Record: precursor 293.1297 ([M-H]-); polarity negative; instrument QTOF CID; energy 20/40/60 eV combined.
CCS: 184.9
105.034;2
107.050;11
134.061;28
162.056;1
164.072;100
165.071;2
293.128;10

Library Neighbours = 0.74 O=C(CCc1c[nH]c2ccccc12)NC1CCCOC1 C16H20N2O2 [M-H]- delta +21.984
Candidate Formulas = C18H18N2O2 (+0.5 ppm), C11H18N8S (-1.8 ppm), C8H16F2N8O2 (+1.9 ppm), C13H19ClN6 (+3.4 ppm); 26 CHNOPSFCl formulas within 10 ppm
Formula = C18H18N2O2
Fragments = 164.072 C9H10NO2-; 134.061 C8H8NO-; 107.050 C7H7O-
Rdbe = 11
Smiles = c1cc2c(CN(C)C(=O)c3cccc(CO)c3)cccc2[nH]1
